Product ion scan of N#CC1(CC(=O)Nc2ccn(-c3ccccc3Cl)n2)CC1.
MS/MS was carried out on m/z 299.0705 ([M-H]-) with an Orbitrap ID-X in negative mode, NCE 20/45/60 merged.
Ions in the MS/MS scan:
+++ [over 30%] | 299.0705
++ [5 to 30%] | 52.0187; 80.0500
+ [up to 5%] | 106.0294
